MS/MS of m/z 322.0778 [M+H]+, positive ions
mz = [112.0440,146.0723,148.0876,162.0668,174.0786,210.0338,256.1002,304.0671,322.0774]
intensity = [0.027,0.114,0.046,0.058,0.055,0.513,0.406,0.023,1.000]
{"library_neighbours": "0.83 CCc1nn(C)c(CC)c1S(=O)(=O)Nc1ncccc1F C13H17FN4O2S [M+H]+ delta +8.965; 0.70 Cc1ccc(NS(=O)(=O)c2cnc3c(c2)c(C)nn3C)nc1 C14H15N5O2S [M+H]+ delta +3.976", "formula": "C13H12FN5O2S", "smiles": "Cc1nn(C)c2ncc(S(=O)(=O)Nc3ccc(F)cn3)cc12", "name": "N-(5-fluoropyridin-2-yl)-1,3-dimethyl-1H-pyrazolo[3,4-b]pyridine-5-sulfonamide", "instrument": "Bruker timsTOF Pro 2", "collision_energy": "20 eV"}
